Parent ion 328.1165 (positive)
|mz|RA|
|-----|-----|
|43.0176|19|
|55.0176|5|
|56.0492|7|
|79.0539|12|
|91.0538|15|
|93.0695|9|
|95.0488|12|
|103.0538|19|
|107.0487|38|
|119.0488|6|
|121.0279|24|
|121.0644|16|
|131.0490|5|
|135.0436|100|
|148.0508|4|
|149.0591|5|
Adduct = [M+H]+
Formula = C18H17NO5
Smiles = O=C(NCC1COc2ccccc2O1)C1COc2ccccc2O1
Instrument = Orbitrap ID-X
Collision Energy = NCE 60%
